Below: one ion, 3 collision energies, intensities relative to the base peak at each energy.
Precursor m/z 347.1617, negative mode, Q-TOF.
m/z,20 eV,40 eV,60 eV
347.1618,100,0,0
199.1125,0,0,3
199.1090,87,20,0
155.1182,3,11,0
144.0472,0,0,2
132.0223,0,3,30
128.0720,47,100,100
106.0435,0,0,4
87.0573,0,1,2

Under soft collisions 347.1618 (C18H23N2O5-) leads; under hard collisions 128.0720 (C6H10NO2-) leads.
{"adduct": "[M-H]-", "fragments": "199.1090 C9H15N2O3-; 155.1182 C8H15N2O-; 132.0223 C8H4O2-; 128.0720 C6H10NO2-", "formula": "C18H24N2O5", "smiles": "COc1ccccc1CC(=O)N(C)CC(=O)N1CCC(C(=O)O)CC1"}
